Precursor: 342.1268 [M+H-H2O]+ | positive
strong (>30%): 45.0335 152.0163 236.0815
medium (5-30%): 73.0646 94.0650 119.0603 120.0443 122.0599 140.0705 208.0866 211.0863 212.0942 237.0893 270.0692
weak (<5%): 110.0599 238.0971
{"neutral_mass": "359.1304", "formula": "C18H21N3O3S", "fragments": "152.0163 C7H6NOS+; 122.0599 C7H8NO+; 45.0335 C2H5O+", "class": "Sulfinylbenzimidazoles", "name": "Rabeprazole", "smiles": "O(C)CCCOc1ccnc(C[S+]([O-])c2nc3ccccc3[nH]2)c1C", "instrument": "Orbitrap ID-X", "collision_energy": "NCE 60"}
